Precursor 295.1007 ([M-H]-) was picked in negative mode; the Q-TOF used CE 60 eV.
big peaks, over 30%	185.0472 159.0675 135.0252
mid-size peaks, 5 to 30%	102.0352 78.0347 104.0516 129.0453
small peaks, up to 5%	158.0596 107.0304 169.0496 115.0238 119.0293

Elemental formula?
C16H13FN4O
Best-matching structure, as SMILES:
O=C(Cc1ccc(F)cc1)Nc1cc(-c2ccncc2)n[nH]1
Known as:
2-(4-fluorophenyl)-N-[3-(pyridin-4-yl)-1H-pyrazol-5-yl]acetamide
